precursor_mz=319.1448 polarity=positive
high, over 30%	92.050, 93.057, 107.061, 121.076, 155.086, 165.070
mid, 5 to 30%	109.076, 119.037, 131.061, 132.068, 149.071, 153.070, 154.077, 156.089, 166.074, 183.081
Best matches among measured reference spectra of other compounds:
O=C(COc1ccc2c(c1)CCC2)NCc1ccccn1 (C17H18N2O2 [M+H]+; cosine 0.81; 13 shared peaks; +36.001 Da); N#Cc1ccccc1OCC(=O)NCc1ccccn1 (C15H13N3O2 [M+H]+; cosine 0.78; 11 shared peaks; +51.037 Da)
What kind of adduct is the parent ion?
[M+H]+
Give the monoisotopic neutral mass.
318.1368
Neutral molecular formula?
C20H18N2O2
Q: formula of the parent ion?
C20H19N2O2+
Putative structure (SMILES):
O=C(COc1ccccc1-c1ccccc1)NCc1ccccn1
Proposed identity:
2-{[1,1'-biphenyl]-2-yloxy}-N-[(pyridin-2-yl)methyl]acetamide
Which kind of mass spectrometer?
Bruker timsTOF Pro 2
Collision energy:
40 eV
CCS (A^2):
174.2
